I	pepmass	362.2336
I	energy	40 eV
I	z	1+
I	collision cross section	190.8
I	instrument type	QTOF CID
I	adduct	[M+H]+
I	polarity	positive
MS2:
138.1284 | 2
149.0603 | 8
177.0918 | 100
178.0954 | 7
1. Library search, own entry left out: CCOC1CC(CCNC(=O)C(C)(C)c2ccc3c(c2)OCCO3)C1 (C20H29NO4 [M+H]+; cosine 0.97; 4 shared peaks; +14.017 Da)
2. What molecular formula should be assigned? C21H31NO4
3. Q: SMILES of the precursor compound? CC(C)OC1CCC(NC(=O)C(C)(C)c2ccc3c(c2)OCCO3)CC1
